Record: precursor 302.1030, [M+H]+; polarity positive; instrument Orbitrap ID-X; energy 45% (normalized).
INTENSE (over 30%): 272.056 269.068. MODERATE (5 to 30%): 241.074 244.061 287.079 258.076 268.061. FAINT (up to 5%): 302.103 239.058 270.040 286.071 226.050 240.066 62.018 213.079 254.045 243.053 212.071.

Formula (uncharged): C16H15NO5
Q: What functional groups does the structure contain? phenol, methoxy, benzene ring, pyridine
2D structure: O(C)c1cc2c(c(O)c1OC)c(=O)c1cccc(O)c1n2C
Exam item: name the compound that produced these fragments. 1,5-dihydroxy-2,3-dimethoxy-10-methyl-9-acridone
